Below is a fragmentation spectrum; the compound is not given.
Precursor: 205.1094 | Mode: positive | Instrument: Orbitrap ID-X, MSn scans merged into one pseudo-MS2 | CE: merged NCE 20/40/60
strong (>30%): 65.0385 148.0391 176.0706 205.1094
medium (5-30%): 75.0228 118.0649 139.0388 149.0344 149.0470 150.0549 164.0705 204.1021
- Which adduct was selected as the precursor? [M]+
- Empirical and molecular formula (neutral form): C12H15NO2
- Proposed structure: O=C(O)c1ccc(N2CCCCC2)cc1
